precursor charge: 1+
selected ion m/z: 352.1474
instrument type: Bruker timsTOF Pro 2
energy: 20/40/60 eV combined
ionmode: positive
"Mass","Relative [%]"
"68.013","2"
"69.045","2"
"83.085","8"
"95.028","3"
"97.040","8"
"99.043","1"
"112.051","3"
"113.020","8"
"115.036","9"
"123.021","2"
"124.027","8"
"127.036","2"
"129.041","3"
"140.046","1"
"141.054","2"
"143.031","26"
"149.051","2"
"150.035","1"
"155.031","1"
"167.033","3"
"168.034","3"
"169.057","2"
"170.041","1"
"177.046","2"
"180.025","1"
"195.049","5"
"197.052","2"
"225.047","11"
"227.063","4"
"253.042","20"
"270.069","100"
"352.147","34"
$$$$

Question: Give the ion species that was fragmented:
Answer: [M+H]+
Question: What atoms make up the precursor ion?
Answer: C17H20F2N3O3+
Question: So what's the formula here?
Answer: C17H19F2N3O3
Question: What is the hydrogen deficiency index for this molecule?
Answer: 9
Question: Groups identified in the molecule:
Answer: amide, benzene ring, aryl fluoride
Question: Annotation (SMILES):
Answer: O=C(Cc1noc(COc2cc(F)cc(F)c2)n1)NC1CCCCC1
